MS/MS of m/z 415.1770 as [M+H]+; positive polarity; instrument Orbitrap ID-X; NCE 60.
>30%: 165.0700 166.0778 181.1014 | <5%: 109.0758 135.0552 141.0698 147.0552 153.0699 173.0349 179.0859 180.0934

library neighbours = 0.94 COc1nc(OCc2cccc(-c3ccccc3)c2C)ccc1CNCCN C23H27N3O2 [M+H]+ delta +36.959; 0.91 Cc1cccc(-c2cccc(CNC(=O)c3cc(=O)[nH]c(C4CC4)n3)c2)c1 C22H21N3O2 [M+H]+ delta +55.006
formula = C24H22N4O3
fragments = 181.1014 C14H13+; 179.0859 C14H11+; 173.0349 C9H5N2O2+; 166.0778 C13H10+; 165.0700 C13H9+
rdbe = 16
smiles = Cc1ccc(-c2cccc(CNC(=O)Nc3cccc(N4C(=O)CNC4=O)c3)c2)cc1
